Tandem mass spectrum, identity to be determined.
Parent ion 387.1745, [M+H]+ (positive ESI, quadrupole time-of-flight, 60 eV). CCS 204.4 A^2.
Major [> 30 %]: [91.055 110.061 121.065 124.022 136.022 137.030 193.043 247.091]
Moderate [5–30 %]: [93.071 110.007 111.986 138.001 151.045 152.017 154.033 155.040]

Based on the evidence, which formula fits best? C21H26N2O3S. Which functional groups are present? amide; methoxy; benzene ring; piperidine; thiazole. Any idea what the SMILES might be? COc1ccccc1CC1CCN(C(=O)c2cnc(C3CCCO3)s2)CC1.
